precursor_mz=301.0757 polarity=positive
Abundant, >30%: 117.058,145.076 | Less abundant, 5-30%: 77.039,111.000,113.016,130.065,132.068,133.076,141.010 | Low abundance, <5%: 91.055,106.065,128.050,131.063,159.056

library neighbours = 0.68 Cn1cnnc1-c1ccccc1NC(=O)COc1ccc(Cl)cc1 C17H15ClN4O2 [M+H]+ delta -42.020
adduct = [M+H]+
formula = C16H13ClN2O2
diagnostic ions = 91.055 = benzyl/tropylium; 77.039 = phenyl
groups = amide; nitrile; benzene ring; aryl chloride
smiles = N#CCc1ccccc1NC(=O)COc1cccc(Cl)c1
instrument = Bruker timsTOF Pro 2
collision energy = 40 eV
ccs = 172.6
